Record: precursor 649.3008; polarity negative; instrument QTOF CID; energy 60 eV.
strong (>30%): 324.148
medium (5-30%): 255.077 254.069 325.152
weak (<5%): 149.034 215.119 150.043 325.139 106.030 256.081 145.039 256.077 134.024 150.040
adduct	[2M-H]-
formula	C17H19N5O2
precursor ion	C34H37N10O4-
fragments	324.148 C17H18N5O2-, 254.069 C12H8N5O2-
groups	benzene ring, pyrazole, pyrimidine
smiles	c1(OC2CCCC2)ccc(CNc2nc(=O)c3cn[nH]c3[nH]2)cc1
